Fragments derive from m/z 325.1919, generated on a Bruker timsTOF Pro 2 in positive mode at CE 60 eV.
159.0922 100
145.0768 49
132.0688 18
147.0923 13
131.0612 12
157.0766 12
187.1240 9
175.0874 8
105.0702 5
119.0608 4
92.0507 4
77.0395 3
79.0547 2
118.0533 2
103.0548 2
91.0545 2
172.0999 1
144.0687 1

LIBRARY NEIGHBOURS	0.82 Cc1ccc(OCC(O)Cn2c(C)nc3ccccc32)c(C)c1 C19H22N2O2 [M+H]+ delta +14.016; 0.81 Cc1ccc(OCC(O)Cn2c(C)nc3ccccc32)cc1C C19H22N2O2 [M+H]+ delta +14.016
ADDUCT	[M+H]+
CANDIDATE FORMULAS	C12H26ClFN6O (+1.7 ppm), C20H24N2O2 (+2.6 ppm), C10H22F2N8O2 (+3.8 ppm), C12H28N4O4S (+4.6 ppm), C10H28N8S2 (-9.9 ppm); 28 CHNOPSFCl formulas within 10 ppm
FORMULA	C20H24N2O2
FRAGMENTS	187.1240 C12H15N2+; 175.0874 C10H11N2O+; 159.0922 C10H11N2+; 157.0766 C10H9N2+; 147.0923 C9H11N2+; 145.0768 C9H9N2+; 132.0688 C8H8N2+; 131.0612 C8H7N2+
DIAGNOSTIC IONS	77.0395 = phenyl
GROUPS	alcohol, benzene ring, imidazole
NAME	1-(2,5-dimethylphenoxy)-3-(2-ethyl-1H-1,3-benzodiazol-1-yl)propan-2-ol
SMILES	CCc1nc2ccccc2n1CC(O)COc1cc(C)ccc1C
